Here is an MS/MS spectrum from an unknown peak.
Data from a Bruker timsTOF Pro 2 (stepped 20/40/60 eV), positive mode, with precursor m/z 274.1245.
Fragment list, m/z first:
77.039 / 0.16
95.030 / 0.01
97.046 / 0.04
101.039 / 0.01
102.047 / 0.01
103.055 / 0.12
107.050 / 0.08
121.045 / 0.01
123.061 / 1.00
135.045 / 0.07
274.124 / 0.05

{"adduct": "[M+H]+", "neutral_mass": "273.1165", "precursor_ion": "C16H17FNO2+", "fragments": "135.045 C8H7O2+; 123.061 C8H8F+; 97.046 C6H6F+; 77.039 C6H5+", "diagnostic_ions": "77.039 = phenyl", "formula": "C16H16FNO2", "rdbe": "9", "groups": "carboxylic acid, secondary amine, benzene ring, aryl fluoride", "smiles": "Cc1ccc(F)c(CNCc2ccc(C(=O)O)cc2)c1"}
